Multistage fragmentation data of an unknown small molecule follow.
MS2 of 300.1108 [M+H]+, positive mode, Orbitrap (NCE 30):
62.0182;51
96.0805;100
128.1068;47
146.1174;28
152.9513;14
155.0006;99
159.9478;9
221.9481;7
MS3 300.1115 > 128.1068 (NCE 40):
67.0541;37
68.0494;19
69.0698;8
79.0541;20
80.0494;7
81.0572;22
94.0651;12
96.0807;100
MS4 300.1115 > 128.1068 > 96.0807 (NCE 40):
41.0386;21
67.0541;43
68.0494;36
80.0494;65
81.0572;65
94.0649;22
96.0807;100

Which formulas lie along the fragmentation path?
C13H19ClN3O3+ -(C6H5ClN2O2)-> C7H14NO+ -(CH4O)-> C6H10N+
Q: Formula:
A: C13H18ClN3O3
Q: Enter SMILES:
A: COCC1(O)CCN(C(=O)Nc2ccc(Cl)cn2)CC1
